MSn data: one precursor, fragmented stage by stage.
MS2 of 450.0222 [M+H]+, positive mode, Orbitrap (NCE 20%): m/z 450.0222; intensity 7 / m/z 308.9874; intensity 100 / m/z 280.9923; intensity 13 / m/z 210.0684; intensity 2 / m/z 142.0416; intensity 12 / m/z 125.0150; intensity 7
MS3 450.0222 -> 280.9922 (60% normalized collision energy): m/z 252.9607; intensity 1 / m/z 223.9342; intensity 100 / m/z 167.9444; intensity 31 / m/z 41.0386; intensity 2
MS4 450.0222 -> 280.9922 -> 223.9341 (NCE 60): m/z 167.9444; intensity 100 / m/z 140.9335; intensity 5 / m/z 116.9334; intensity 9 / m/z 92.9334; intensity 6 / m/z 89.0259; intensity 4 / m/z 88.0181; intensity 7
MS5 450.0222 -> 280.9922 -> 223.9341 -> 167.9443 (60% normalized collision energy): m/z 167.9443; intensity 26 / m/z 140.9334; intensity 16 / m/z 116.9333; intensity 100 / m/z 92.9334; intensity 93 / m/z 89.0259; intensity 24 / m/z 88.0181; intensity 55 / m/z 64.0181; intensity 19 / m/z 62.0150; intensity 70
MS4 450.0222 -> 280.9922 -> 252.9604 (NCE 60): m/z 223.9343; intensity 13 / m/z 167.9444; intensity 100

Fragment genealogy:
C19H18BrClN3O3+ -(C8H8ClNO)-> C11H10BrN2O2+ -(C3H7N)-> C8H3BrNO2+ -(C2O2)-> C6H3BrN+
C19H18BrClN3O3+ -(C8H8ClNO)-> C11H10BrN2O2+ -(C2H4)-> C9H6BrN2O2+
FORMULA: C19H17BrClN3O3
SMILES: O=C(CCCn1c(=O)[nH]c2ccc(Br)cc2c1=O)NCc1cccc(Cl)c1
